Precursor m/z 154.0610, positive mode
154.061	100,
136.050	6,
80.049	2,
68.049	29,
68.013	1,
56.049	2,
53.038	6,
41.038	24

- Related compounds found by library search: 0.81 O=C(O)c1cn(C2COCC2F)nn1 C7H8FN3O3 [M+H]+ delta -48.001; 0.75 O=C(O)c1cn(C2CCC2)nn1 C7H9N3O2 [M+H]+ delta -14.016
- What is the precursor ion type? [M+H]+
- Possible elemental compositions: C6H7N3O2 (-0.7 ppm)
- Best-fit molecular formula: C6H7N3O2
- Precursor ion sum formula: C6H8N3O2+
- Which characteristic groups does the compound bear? carboxylic acid
- SMILES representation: C=CCn1cc(C(=O)O)nn1
- Instrument: Orbitrap ID-X
- Which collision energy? NCE 20%
